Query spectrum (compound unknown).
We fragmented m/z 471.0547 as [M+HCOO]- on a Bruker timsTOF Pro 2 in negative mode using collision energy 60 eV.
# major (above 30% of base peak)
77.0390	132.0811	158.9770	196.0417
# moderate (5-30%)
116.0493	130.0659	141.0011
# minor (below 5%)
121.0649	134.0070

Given [M+HCOO]-, one obtains M = 471.0547 - 44.9982 = 426.0565 Da.
323 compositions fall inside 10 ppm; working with C19H20Cl2N2O3S (-1.6 ppm; RDBE 10).
My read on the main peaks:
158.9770 C7H5Cl2-, loss of C13H16N2O5S
141.0011 C6H5O2S-, loss of C14H16Cl2N2O3
134.0070 C7H4NS-, loss of C13H17Cl2NO5
132.0811 C9H10N-, loss of C11H11Cl2NO5S
130.0659 C9H8N-, loss of C11H13Cl2NO5S
116.0493 C8H6N-, loss of C12H15Cl2NO5S
77.0390 C6H5-, loss of C14H16Cl2N2O5S
Suggested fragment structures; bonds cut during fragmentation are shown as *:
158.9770 *Cc1c(Cl)cccc1Cl
141.0011 *c1ccccc1S(*)(=O)=O
77.0390 *c1ccccc1*
Verdict: O=C(NC(C)Cc1c(Cl)cccc1Cl)N1CCS(=O)(=O)c2ccccc2C1 (formula C19H20Cl2N2O3S).
